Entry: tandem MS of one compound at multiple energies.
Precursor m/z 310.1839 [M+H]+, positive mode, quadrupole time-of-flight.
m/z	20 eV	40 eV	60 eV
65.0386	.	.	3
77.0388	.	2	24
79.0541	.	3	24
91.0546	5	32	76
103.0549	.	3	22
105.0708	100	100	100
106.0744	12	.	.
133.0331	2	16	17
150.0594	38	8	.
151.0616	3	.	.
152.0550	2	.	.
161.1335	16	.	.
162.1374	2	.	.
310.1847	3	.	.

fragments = 161.1335 C12H17+, 150.0594 C5H12NO2S+, 133.0331 C5H9O2S+, 105.0708 C8H9+, 103.0549 C8H7+, 91.0546 C7H7+, 79.0541 C6H7+, 77.0388 C6H5+
formula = C17H27NO2S
smiles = CC(C)(C)CC(NCC1CCS(=O)(=O)C1)c1ccccc1
